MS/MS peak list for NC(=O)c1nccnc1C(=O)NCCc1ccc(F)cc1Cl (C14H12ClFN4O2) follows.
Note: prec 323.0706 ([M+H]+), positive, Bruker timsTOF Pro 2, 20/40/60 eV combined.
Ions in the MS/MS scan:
strong (>30%): 101.0388 [C8H5+] 121.0453 [C8H6F+] 157.0221 [C8H7ClF+] 306.0444 [C14H10ClFN3O2+]
medium (5-30%): 75.0231 [C6H3+] 102.0463 137.0157 [C8H6Cl+] 150.0304 [C6H4N3O2+] 323.0710 [C14H13ClFN4O2+]
weak (<5%): 79.0291 [C4H3N2+] 95.0290 [C6H4F+] 129.0451 174.0485 [C8H10ClFN+]
